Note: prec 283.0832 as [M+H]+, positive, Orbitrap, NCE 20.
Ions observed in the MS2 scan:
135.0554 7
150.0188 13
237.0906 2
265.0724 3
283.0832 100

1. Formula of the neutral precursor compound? C14H10N4O3
2. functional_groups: amide; nitro; benzene ring; imidazole
3. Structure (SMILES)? O=C(Nc1nc2ccccc2[nH]1)c1cccc([N+](=O)[O-])c1
